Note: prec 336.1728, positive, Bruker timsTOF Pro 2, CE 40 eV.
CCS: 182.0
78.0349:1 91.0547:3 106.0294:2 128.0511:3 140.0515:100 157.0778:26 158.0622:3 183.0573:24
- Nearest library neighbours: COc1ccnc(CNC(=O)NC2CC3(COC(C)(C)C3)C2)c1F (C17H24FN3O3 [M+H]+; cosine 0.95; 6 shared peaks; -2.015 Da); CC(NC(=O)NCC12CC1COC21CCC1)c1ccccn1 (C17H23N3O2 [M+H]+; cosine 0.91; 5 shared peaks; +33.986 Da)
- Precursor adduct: [M+H]+
- Formula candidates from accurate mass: C12H25F4N3OS (+0.2 ppm), C8H24F2N7O3P (+2.7 ppm), C17H22FN3O3 (+3.0 ppm), C10H19F2N9O2 (+7.6 ppm); 37 CHNOPSFCl formulas within 10 ppm
- Suggest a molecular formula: C17H22FN3O3
- Fragmentation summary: 183.0573 C8H8FN2O2+; 157.0778 C7H10FN2O+; 140.0515 C7H7FNO+
- Annotation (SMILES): COc1ccnc(CNC(=O)NCC23CC2COC32CCC2)c1F
